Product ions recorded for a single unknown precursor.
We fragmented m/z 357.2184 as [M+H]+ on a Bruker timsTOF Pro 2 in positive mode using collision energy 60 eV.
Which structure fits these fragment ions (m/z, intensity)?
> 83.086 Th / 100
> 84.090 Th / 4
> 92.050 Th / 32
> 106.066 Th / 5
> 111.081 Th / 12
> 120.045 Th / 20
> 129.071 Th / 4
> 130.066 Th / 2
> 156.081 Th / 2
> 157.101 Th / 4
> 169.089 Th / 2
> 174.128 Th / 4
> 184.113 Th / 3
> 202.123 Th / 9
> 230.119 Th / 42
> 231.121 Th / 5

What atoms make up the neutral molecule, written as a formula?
C21H28N2O3
Putative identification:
N-(3-{5-oxa-8-azaspiro[3.5]nonane-8-carbonyl}phenyl)cyclohexanecarboxamide
Give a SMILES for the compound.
O=C(Nc1cccc(C(=O)N2CCOC3(CCC3)C2)c1)C1CCCCC1
